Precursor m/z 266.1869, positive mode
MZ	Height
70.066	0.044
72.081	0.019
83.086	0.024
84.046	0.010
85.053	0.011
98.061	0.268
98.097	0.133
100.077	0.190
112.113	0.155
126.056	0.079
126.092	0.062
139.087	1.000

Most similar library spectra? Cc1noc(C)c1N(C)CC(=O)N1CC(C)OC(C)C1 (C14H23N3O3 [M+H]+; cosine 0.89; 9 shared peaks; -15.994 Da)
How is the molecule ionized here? [M+H]+
Q: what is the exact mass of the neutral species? 265.1790
Candidate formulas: C7H23N9S (-0.3 ppm), C14H23N3O2 (+2.2 ppm), C12H28NO3P (-4.0 ppm), C9H24ClN7 (+5.5 ppm); 7 CHNOPSFCl formulas within 10 ppm
Neutral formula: C14H23N3O2
Structure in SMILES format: Cc1noc(C)c1N(C)CC(=O)N1CCCCC1C
State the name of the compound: 2-[(3,5-dimethyl-1,2-oxazol-4-yl)(methyl)amino]-1-(2-methylpiperidin-1-yl)ethan-1-one
MS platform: Bruker timsTOF Pro 2
Energy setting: 40 eV
CCS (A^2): 166.4
